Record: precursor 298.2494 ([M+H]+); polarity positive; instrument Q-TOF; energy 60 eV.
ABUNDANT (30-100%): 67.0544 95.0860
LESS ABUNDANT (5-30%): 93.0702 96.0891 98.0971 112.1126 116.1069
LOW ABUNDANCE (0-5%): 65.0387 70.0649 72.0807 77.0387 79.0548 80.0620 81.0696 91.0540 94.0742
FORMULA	C16H31N3O2
NAME	N-{[1-(2,2-dimethylmorpholin-4-yl)cyclohexyl]methyl}-2-(methylamino)acetamide
SMILES	CNCC(=O)NCC1(N2CCOC(C)(C)C2)CCCCC1
